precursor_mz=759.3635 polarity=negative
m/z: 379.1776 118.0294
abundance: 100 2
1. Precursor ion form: [2M-H]-
2. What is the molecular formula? C21H24N4O3
3. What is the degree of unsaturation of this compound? 12
4. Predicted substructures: amide; nitrile; benzene ring; piperidine; pyrazole
5. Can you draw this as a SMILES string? CC1Cc2c(C(=O)N3CCC(Oc4cccc(C#N)c4)CC3)n[nH]c2C(C)O1
6. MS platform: Bruker timsTOF Pro 2
7. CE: 20 eV
8. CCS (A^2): 284.9
